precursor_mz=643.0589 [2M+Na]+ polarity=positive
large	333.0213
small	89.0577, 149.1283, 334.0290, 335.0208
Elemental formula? C12H8F2N4O2S. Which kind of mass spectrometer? Bruker timsTOF Pro 2. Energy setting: stepped 20/40/60 eV.
